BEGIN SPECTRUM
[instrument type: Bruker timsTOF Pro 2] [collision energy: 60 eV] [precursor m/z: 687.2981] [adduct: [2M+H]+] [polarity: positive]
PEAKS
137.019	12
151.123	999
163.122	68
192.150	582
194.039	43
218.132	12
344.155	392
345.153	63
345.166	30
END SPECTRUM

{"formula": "C17H21N5OS", "fragments": "344.155 C17H22N5OS+, 194.039 C8H8N3OS+, 192.150 C11H18N3+, 163.122 C10H15N2+, 151.123 C9H15N2+", "smiles": "CC(C)c1nc2c(n1C)CCN(Cc1nc(-c3ccsc3)no1)C2"}
